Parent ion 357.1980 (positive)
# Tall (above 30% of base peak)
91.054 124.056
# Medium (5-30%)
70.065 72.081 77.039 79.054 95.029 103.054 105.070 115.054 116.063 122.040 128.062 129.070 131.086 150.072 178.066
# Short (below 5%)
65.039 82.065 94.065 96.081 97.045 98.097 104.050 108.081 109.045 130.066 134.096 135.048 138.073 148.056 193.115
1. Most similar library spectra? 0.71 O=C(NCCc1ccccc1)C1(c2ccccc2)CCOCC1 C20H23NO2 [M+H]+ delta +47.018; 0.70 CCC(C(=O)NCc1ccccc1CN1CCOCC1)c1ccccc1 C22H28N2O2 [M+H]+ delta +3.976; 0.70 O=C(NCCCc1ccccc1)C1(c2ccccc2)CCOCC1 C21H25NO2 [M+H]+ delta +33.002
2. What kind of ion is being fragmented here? [M+H]+
3. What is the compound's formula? C21H25FN2O2
4. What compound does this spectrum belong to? 1-(2-fluorophenyl)-3-[(2-hydroxy-4-phenylbutyl)(methyl)amino]pyrrolidin-2-one
5. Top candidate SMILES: CN(CC(O)CCc1ccccc1)C1CCN(c2ccccc2F)C1=O
6. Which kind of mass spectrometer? Bruker timsTOF Pro 2
7. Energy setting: 60 eV
8. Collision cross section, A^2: 185.8
